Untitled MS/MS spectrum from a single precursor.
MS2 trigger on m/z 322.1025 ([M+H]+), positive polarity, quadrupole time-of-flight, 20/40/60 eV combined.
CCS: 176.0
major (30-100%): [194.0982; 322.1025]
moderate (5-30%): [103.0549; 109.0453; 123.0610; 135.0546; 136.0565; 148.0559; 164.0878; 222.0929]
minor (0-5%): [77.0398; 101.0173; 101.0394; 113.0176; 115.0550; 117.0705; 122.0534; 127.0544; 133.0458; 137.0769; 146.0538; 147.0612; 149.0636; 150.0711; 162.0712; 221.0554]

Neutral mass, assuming [M+H]+: 322.1025 - 1.0073 = 321.0952 Da.
Within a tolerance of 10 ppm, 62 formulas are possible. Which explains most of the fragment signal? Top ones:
C15H16FN3O2S +1.5 ppm, 100%
C12H17F2N3O3S -2.0 ppm, 99%
C10H17ClFN7S +4.2 ppm, 99%
C8H13F2N9OS +6.4 ppm, 100%
Fragments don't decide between C15H16FN3O2S and C8H13F2N9OS here. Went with C15H16FN3O2S (+1.5 ppm, RDBE 9).
Fragment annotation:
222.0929 C12H13FNO2+, loss of C3H4N2S
194.0982 C11H13FNO+, loss of C4H4N2OS
164.0878 C10H11FN+, loss of C5H6N2O2S
148.0559 C9H7FN+, loss of C6H10N2O2S
136.0565 C8H7FN+, loss of C7H10N2O2S
123.0610 C8H8F+, loss of C7H9N3O2S
109.0453 C7H6F+, loss of C8H11N3O2S; fluorobenzyl
101.0173 C3H5N2S+, loss of C12H12FNO2
Fragmentation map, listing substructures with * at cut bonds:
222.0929 *C(=O)CN1CCOC(c2cccc(F)c2)C1
194.0982 *CN1CCOC(c2cccc(F)c2)C1
123.0610 *CC(*)c1cccc(F)c1
109.0453 *C(*)c1cccc(F)c1
The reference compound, O=C(CN1CCOC(c2cccc(F)c2)C1)Nc1nccs1, has the formula C15H16FN3O2S.
Isomers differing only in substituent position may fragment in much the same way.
